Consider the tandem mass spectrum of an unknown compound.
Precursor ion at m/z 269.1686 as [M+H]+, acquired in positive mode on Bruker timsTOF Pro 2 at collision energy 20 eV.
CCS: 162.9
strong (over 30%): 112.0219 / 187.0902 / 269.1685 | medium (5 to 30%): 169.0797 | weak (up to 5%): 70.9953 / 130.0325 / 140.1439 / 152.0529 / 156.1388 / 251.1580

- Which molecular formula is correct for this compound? C14H24N2OS
- Structure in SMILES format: Cc1nc(CN(CC(C)O)C2CCCCC2)cs1
